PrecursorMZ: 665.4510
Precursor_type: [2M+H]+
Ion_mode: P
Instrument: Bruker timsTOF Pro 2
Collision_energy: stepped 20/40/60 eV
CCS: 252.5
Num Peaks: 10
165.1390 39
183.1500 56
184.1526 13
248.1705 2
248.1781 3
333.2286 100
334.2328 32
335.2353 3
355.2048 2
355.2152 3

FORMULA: C18H28N4O2
NAME: 1-({1-[3-(1,5-dimethyl-1H-pyrazol-4-yl)propanoyl]piperidin-2-yl}methyl)pyrrolidin-2-one
SMILES: C1(=O)CCCN1CC1CCCCN1C(=O)CCc1cnn(C)c1C
